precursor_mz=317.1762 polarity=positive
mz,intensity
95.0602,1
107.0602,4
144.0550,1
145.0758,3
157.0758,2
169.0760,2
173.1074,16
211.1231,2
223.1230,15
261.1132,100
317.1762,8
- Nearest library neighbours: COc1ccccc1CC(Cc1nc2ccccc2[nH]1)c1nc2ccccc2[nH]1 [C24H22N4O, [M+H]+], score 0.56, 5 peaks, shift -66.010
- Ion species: [M+H]+
- Formula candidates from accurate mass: C20H20N4 (+0.4 ppm), C12H21F5N4 (+0.9 ppm), C14H27F3O2S (+1.7 ppm), C11H26ClFN4O3 (+3.7 ppm); 14 CHNOPSFCl formulas within 5 ppm
- What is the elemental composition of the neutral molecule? C20H20N4
- Canonical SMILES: CCCCn1c(-c2cccc(C)c2)nc2nc3ccccc3nc21
- Which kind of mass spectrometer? Orbitrap ID-X
- CE: NCE 45%
